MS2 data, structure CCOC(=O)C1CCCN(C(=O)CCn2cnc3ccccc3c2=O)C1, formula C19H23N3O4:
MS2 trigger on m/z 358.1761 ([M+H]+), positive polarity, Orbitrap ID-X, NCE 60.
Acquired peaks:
dominant, 30-100%:
84.0805 [C5H10N+] 128.0703 [C6H10NO2+] 147.0550 [C8H7N2O+]
intermediate, 5-30%:
55.0177 [C3H3O+] 56.0492 [C3H6N+] 112.0754 [C6H10NO+] 112.1117 [C7H14N+] 124.0752 [C7H10NO+] 156.1016 [C8H14NO2+] 184.0965 [C9H14NO3+] 212.1281 [C11H18NO3+]
